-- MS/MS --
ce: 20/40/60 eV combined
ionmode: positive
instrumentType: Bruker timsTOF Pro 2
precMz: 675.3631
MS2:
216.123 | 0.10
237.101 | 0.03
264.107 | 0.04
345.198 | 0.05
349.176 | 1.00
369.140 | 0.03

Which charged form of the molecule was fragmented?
[2M+Na]+
Neutral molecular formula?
C17H22N6O
Formula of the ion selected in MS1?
C34H44N12NaO2+
Functional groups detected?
tertiary amine; benzene ring; piperidine
Any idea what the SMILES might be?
C1CCN(Cc2nnnn2CCC)CC1c1nc2ccccc2o1
